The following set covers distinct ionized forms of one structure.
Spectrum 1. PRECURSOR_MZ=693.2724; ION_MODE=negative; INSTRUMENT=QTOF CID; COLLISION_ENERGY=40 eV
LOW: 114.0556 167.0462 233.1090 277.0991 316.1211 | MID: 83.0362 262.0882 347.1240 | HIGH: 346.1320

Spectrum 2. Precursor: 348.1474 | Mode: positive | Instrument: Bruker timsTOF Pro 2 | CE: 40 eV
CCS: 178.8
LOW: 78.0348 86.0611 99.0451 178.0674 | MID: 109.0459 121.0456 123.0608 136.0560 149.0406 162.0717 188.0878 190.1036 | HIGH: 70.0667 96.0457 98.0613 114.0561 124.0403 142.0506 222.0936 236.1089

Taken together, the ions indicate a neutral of 347.1398 from 693.2724 as [2M-H]-; 347.1401 from 348.1474 as [M+H]+.
formula: C16H18FN5O3
fragments: from the [M+H]+ precursor, 236.1089 C13H15FNO2+; 222.0936 C12H13FNO2+; 142.0506 C6H8NO3+; 114.0561 C5H8NO2+; 70.0667 C4H8N+
smiles: Cc1nnnn1C(Cc1ccc(F)cc1)C(=O)N1CCC(C(=O)O)C1
